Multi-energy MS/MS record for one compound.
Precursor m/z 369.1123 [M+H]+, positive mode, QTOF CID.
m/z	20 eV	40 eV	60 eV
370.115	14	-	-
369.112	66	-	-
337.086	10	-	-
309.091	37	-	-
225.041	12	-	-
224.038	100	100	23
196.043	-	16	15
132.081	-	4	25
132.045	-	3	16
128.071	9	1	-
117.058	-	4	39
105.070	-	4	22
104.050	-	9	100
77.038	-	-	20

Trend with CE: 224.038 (C10H10NO3S+) dominant early, 104.050 (C7H6N+) dominant late.
{"fragments": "337.086 C15H17N2O5S+; 309.091 C14H17N2O4S+; 224.038 C10H10NO3S+; 196.043 C9H10NO2S+; 132.081 C9H10N+; 132.045 C8H6NO+; 117.058 C8H7N+; 104.050 C7H6N+", "formula": "C16H20N2O6S", "smiles": "C(=O)(c1cccc(N2CCCS2(=O)=O)c1)N1CC(O)CC1C(=O)OC", "name": "methyl (2S,4S)-1-[3-(1,1-dioxo-1lambda6,2-thiazolidin-2-yl)benzoyl]-4-hydroxypyrrolidine-2-carboxylate"}
